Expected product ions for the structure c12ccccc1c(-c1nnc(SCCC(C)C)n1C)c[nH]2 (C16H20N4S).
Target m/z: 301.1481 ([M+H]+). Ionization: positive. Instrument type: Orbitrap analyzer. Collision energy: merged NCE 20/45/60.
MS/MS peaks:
intense [>30%]: 231.070 [C11H11N4S+],301.148 [C16H21N4S+] | moderate [5-30%]: 117.057 [C8H7N+],131.060,142.052 | faint [<5%]: 57.045,74.006,143.060,148.021,157.063,158.071,172.087,175.032
